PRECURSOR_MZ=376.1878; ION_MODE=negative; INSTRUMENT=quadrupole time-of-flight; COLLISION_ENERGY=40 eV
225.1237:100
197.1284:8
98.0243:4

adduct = [M+HCOO]-
candidate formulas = C18H25N3O3 (0.0 ppm), C9H27FN7O3P (-0.3 ppm), C13H28F3N3OS (-2.8 ppm), C12H26N7O2P (+3.1 ppm), C14H21N9O (+8.1 ppm); 23 CHNOPSFCl formulas within 10 ppm
formula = C18H25N3O3
fragments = 225.1237 C11H17N2O3-; 197.1284 C10H17N2O2-; 98.0243 C4H4NO2-
smiles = O=C(NCCCN1CCOCC1)C1CC(=O)N(c2ccccc2)C1
